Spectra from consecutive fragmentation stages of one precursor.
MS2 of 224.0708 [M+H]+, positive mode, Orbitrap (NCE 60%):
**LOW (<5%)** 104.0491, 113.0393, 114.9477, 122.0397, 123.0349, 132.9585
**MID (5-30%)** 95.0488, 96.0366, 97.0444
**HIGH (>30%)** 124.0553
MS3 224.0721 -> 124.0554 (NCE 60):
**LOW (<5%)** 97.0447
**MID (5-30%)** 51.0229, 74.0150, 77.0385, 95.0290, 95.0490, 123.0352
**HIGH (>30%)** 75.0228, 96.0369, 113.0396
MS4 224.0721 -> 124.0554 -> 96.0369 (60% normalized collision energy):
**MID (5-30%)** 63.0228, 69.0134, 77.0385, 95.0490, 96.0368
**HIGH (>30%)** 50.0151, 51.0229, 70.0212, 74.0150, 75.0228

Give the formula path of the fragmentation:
C11H11FNO3+ -(C4H4O3)-> C7H7FN+ -(CH2N)-> C6H5F+
1. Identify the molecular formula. C11H10FNO3
2. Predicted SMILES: O=C(O)C1CC(=O)N(c2cccc(F)c2)C1
